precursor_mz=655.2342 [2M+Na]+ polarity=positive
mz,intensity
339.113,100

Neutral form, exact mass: 316.1223. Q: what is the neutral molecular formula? C17H17FN2O3. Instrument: Bruker timsTOF Pro 2. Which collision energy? 40 eV. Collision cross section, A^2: 247.3.
